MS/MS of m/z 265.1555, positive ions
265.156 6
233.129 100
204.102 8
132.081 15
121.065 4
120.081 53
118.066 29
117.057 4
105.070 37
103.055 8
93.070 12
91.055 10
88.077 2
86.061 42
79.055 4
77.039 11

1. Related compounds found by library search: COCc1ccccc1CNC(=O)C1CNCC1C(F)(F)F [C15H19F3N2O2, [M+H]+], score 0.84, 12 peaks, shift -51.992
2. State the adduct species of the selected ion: [M+H]+
3. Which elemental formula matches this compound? C14H20N2O3
4. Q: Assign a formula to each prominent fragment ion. 233.129 C13H17N2O2+, 120.081 C8H10N+, 118.066 C8H8N+, 105.070 C8H9+, 86.061 C4H8NO+
5. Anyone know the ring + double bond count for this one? 6
6. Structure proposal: COCc1ccccc1CNC(=O)C1CNCCO1
7. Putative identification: N-{[2-(methoxymethyl)phenyl]methyl}morpholine-2-carboxamide
8. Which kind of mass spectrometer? Bruker timsTOF Pro 2
9. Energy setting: 20/40/60 eV combined
